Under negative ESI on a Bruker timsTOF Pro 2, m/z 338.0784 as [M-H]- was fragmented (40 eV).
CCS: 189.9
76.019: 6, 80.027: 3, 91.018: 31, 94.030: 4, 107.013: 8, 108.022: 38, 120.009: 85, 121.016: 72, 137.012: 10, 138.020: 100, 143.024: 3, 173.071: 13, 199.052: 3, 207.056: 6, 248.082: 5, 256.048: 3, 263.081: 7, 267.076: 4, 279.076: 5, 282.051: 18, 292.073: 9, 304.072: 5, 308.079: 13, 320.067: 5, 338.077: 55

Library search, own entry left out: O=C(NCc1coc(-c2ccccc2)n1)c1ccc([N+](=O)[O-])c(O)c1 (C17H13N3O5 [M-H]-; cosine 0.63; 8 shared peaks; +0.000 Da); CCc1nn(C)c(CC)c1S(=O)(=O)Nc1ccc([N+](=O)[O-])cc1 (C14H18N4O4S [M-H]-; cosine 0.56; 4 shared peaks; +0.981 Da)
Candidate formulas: C17H13N3O5 (+0.5 ppm), C23H11F2N (-0.8 ppm), C21H13N3S (+7.8 ppm), C19H15FNO2P (+9.5 ppm); 87 CHNOPSFCl formulas within 10 ppm
MolecularFormula: C17H13N3O5
Which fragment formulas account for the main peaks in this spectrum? 308.079 C17H12N2O4-; 292.073 C16H10N3O3-; 173.071 C10H9N2O-; 138.020 C6H4NO3-; 137.012 C6H3NO3-; 120.009 C6H2NO2-; 107.013 C6H3O2-; 91.018 C6H3O-
Losses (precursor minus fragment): NO (nitric oxide) to 308.079
Deduced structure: O=C(Nc1cccc(-c2ncc(C)o2)c1)c1ccc([N+](=O)[O-])c(O)c1
Identify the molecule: 3-hydroxy-N-[3-(5-methyl-1,3-oxazol-2-yl)phenyl]-4-nitrobenzamide
